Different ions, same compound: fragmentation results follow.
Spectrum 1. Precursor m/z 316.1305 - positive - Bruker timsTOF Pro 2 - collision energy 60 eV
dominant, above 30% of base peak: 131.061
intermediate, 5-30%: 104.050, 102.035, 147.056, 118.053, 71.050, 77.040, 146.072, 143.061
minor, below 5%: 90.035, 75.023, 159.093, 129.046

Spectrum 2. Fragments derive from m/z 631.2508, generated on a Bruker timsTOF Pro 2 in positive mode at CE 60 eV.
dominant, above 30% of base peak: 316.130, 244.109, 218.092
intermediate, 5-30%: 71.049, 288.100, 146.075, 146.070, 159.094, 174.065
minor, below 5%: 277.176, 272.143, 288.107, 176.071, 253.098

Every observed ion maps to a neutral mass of 315.1232 from 316.1305 as [M+H]+, 315.1218 from 631.2508 as [2M+H]+.
Anyone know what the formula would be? C16H17N3O4
Which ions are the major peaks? from the [2M+H]+ precursor, 316.130 C16H18N3O4+, 288.100 C14H14N3O4+, 244.109 C13H14N3O2+, 218.092 C11H12N3O2+, 71.049 C4H7O+
Tentative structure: O=C1OCCCN1c1ccc(-c2noc(C3CCCO3)n2)cc1
